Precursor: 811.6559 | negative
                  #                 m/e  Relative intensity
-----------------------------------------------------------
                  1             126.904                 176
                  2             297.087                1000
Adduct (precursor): [M+Cl]-
Neutral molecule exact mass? 776.6867
Molecular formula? C15H11I4NO4
Which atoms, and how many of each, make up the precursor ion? C15H11ClI4NO4-
Exercise: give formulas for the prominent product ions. 126.904 I-
Diagnostic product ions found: 126.904 = iodide
What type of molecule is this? Organic acids and derivatives > Carboxylic acids and derivatives > Amino acids, peptides, and analogues
Present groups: carboxylic acid; phenol; primary amine; benzene ring
Give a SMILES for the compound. NC(Cc1cc(I)c(Oc2cc(I)c(O)c(I)c2)c(I)c1)C(=O)O
What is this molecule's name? L-thyroxine
Occurrence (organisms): Homo sapiens
Instrument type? Orbitrap ID-X
CE: NCE 15
